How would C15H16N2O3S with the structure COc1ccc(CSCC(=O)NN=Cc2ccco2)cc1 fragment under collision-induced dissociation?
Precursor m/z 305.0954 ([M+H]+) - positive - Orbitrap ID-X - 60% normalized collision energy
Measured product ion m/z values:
121.0644, 100 = C8H9O+; 105.0443, 2 = C6H5N2+; 95.0487, 5 = C6H7O+; 91.0538, 7 = C7H7+; 78.0460, 5 = C6H6+
